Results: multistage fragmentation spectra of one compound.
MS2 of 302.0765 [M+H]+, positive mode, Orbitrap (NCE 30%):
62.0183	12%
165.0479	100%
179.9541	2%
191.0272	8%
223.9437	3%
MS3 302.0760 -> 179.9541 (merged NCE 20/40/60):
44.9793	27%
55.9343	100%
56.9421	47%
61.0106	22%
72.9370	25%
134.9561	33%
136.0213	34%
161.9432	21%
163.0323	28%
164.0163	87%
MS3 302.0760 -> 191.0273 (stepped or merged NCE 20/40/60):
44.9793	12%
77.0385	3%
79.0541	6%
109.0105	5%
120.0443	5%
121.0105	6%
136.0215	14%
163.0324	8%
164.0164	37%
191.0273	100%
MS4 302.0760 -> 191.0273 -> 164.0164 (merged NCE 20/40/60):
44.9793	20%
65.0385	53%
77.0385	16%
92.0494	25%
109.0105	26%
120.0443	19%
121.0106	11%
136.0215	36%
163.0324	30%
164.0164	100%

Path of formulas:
C15H13FN3OS+ -(C6H6FN)-> C9H7N2OS+ -(CHN)-> C8H6NOS+
FORMULA: C15H12FN3OS
SMILES: Cc1ccc2nc(NC(=O)Nc3ccc(F)cc3)sc2c1
